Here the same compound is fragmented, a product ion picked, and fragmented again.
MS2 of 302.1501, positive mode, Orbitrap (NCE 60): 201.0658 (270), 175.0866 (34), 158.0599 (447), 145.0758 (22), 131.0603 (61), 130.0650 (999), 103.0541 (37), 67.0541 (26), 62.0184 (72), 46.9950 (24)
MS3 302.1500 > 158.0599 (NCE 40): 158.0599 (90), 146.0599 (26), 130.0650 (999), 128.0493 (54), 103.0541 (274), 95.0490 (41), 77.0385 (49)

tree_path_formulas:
C16H20N3O3+ -(C6H12N2O2)-> C10H8NO+
Adduct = [M+H]+
Formula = C16H19N3O3
Smiles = n1cccc(CNC(=O)NC2CCOCC2)c1-c1ccco1
